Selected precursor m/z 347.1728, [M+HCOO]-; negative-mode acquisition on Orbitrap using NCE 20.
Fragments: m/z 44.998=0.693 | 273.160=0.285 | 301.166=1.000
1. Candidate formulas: C16H22N4O2 (+1.1 ppm), C16H30OS2 (+2.6 ppm), C13H23FN4O3 (-2.7 ppm); 10 CHNOPSFCl formulas within 5 ppm
2. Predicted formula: C16H22N4O2
3. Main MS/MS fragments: 301.166 C16H21N4O2-
4. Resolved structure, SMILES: CC(C)(C)n1cc(C(=O)N(C)C(C)c2cccc(O)c2)nn1
